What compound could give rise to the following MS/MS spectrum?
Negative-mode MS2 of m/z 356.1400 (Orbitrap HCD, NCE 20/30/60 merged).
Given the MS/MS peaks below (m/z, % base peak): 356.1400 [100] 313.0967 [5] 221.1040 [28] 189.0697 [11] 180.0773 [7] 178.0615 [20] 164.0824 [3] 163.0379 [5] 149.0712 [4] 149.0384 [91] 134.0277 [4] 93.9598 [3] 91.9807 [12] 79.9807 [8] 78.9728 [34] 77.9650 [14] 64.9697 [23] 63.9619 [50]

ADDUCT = [M-H]-
PRECURSOR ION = C14H22N5O4S-
FORMULA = C14H23N5O4S
RDBE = 6
SMILES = Cn1c(N2CCC(NS(=O)(=O)N3CCCC3)C2)cc(=O)n(C)c1=O
